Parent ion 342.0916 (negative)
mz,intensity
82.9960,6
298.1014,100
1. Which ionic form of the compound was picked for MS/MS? [M-H]-
2. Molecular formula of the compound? C17H17N3O3S
3. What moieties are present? carboxylic acid, amide, benzene ring, thiophene, imidazole
4. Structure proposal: Cn1c(CCCNC(=O)c2ccc(C(=O)O)s2)nc2ccccc21
5. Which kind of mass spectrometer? Bruker timsTOF Pro 2
6. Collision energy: 20/40/60 eV combined
7. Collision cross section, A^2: 193.8
